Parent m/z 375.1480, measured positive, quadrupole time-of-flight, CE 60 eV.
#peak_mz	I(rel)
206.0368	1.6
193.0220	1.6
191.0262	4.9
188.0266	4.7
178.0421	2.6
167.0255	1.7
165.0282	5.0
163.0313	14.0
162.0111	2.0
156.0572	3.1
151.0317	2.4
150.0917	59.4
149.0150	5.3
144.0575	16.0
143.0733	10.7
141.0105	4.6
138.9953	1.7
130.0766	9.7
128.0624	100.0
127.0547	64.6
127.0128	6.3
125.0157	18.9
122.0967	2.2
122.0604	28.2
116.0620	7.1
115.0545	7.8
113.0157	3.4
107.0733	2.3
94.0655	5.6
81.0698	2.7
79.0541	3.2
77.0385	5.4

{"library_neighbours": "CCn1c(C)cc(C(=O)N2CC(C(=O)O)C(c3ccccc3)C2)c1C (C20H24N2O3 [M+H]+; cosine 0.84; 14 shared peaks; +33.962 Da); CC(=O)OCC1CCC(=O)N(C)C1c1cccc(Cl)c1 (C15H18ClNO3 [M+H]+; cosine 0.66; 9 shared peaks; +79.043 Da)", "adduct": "[M+H]+", "neutral_mass": "374.1397", "candidate_formulas": "C13H29Cl2N4O2P (+0.5 ppm), C20H23ClN2O3 (+2.7 ppm), C19H20F2N4S (+8.2 ppm), C15H25F3O5S (+8.7 ppm); 106 CHNOPSFCl formulas within 10 ppm", "formula": "C20H23ClN2O3", "fragments": "163.0313 C10H8Cl+, 150.0917 C9H12NO+, 143.0733 C10H9N+, 130.0766 C10H10+, 128.0624 C10H8+, 127.0547 C10H7+, 125.0157 C7H6Cl+, 122.0604 C7H8NO+", "diagnostic_ions": "125.0157 = chlorobenzyl; 77.0385 = phenyl", "rdbe": "10", "smiles": "CCn1c(C)cc(C(=O)N2CC(C(=O)O)C(c3ccc(Cl)cc3)C2)c1C", "name": "(3S,4R)-4-(4-chlorophenyl)-1-(1-ethyl-2,5-dimethyl-1H-pyrrole-3-carbonyl)pyrrolidine-3-carboxylic acid"}
